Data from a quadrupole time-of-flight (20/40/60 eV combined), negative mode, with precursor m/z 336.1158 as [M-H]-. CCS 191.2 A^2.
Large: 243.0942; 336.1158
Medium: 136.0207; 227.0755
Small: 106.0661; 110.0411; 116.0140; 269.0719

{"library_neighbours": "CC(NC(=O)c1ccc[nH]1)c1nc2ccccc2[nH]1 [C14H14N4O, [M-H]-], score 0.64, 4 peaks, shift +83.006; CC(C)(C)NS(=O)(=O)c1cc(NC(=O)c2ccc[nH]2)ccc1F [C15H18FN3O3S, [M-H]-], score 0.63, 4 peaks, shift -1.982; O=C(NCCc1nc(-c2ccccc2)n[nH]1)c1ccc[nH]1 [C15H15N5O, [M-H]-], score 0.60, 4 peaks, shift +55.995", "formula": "C19H16FN3O2", "rdbe": "13", "smiles": "O=C(Nc1ccc(F)cc1)c1ccc(CNC(=O)c2ccc[nH]2)cc1"}
